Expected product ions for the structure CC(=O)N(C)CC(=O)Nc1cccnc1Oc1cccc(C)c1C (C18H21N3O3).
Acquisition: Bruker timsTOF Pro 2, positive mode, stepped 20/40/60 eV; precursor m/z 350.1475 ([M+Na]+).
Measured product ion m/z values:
350.151[100%]
122.025[26%]
94.029[18%]
184.111[14%]
197.085[9%]
77.038[6%]
168.082[5%]
130.066[5%]
